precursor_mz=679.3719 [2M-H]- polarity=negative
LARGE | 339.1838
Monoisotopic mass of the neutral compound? 340.1899. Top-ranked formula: C19H24N4O2. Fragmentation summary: 339.1838 C19H23N4O2-. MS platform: Bruker timsTOF Pro 2. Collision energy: stepped 20/40/60 eV. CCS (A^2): 259.8.
